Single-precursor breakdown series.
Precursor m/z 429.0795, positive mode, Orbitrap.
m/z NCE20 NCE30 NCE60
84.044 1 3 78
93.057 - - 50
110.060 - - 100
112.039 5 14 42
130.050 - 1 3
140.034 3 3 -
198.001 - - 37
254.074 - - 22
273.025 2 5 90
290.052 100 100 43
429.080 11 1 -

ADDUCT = [M+H]+
FRAGMENTS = 290.052 C14H13ClN3S+; 273.025 C14H10ClN2S+; 254.074 C14H12N3S+; 112.039 C5H6NO2+; 93.057 C6H7N+; 84.044 C4H6NO+
FORMULA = C20H17ClN4O3S
SMILES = N1(CC(=O)N(Cc2ccccn2)c2nc3c(C)c(Cl)ccc3s2)C(=O)CCC1=O
